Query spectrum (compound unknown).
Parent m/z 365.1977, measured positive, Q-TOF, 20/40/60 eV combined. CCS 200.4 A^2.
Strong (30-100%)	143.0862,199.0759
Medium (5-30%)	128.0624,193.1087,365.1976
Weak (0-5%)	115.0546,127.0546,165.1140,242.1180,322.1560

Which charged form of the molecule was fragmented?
[M+H]+
What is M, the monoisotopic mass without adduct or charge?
364.1899
Looking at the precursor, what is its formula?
C21H25N4O2+
Fragment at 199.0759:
C13H11O2+
Chemical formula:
C21H24N4O2
What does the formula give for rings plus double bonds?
12
Resolved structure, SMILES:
CCc1ccc(-c2ccc(C(=O)N3CCN(c4cnn(C)c4)CC3)o2)cc1
